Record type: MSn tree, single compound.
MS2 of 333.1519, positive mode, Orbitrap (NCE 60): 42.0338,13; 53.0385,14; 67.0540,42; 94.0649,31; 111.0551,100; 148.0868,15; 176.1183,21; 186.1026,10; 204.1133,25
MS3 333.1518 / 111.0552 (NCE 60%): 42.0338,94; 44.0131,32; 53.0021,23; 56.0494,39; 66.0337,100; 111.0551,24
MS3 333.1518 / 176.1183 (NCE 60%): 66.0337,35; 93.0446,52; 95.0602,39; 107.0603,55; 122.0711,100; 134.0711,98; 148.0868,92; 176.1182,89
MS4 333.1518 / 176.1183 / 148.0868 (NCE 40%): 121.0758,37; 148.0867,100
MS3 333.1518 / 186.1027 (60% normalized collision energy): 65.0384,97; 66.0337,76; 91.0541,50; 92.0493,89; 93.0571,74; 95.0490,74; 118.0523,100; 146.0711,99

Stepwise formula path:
C17H19F2N4O+, minus C7H5F2NO gives C10H14N3+, minus C2H4 gives C8H10N3+
C17H19F2N4O+, minus C6H7F2NO gives C11H12N3+
Ionization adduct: [M+H]+. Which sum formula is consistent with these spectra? C17H18F2N4O. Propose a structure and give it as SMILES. Cc1ccc(N2CCCC(C(=O)Nc3ccc(F)cc3F)C2)nn1.
